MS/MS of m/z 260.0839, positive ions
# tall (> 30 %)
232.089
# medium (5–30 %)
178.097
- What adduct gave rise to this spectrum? [M+H-CH3OH]+
- Candidate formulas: C6H16ClF2N7O2 (+2.2 ppm), C11H21ClF3NS (-2.4 ppm), C14H14FN3O3 (+3.2 ppm), C9H17N5O4S (+9.3 ppm); 34 CHNOPSFCl formulas within 10 ppm
- Give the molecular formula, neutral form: C14H14FN3O3
- Peak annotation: 232.089 C12H11FN3O+
- Structural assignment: c1(C2CC2)nnc(CNc2cccc(F)c2C(=O)OC)o1
- Instrument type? Bruker timsTOF Pro 2
- Collision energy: 20 eV
